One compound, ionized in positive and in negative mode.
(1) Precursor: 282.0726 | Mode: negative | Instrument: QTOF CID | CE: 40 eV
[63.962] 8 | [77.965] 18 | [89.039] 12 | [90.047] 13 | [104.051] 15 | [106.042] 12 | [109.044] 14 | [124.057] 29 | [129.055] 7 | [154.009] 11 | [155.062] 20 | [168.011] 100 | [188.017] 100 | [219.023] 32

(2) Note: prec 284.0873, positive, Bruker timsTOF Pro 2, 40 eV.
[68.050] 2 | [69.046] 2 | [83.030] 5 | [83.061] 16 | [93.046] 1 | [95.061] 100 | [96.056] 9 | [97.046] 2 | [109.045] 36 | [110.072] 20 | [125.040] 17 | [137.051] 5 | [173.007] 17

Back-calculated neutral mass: 283.0799 from 282.0726 as [M-H]-, 283.0800 from 284.0873 as [M+H]+.
1. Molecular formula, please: C12H14FN3O2S
2. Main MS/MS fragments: from the [M-H]- precursor, 168.011 C7H6NO2S-, 89.039 C7H5-, 77.965 NO2S-, 63.962 O2S-
3. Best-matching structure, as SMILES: O=S(=O)(NCc1cnn(C)c1)c1ccc(C)cc1F
